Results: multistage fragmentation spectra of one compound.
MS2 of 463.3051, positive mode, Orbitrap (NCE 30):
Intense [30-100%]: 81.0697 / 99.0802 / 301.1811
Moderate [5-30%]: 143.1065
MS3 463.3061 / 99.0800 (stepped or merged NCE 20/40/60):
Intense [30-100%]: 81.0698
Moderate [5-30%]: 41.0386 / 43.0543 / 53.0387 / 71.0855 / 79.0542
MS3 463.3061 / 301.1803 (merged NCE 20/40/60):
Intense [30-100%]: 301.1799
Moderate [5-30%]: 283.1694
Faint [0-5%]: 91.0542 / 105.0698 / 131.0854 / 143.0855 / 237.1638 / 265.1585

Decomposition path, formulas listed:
C27H43O6+, minus C21H32O5 gives C6H11O+
C27H43O6+, minus C8H18O3 gives C19H25O3+
Adduct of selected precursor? [M+H-H2O]+. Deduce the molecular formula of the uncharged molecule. C27H44O7. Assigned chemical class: Bile acids, alcohols and derivatives. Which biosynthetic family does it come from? Terpenoids; Steroids; Ecdysteroids. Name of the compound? 20-HYDROXYECDYSONE. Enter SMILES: CC(C)(O)CCC(O)C(C)(O)C1CCC2(O)C3=CC(=O)C4CC(O)C(O)CC4(C)C3CCC12C.
